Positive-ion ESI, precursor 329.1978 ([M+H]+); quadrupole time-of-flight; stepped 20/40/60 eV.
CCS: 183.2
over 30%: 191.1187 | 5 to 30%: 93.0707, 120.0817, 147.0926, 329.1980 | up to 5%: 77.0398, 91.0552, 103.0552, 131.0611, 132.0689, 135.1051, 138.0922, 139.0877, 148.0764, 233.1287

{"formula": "C18H24N4O2", "smiles": "Cc1n[nH]c(C)c1C1COCCN1C(=O)c1cccc(C(C)C)n1"}
